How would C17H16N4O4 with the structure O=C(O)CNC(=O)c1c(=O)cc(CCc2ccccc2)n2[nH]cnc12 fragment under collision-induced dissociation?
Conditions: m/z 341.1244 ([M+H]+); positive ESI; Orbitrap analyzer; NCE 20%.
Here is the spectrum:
MZ = 76.0392 | RelativeIntensity = 6 | ion = C2H6NO2+
MZ = 284.1035 | RelativeIntensity = 100
MZ = 295.1194 | RelativeIntensity = 52 | ion = C16H15N4O2+
MZ = 341.1247 | RelativeIntensity = 74 | ion = C17H17N4O4+
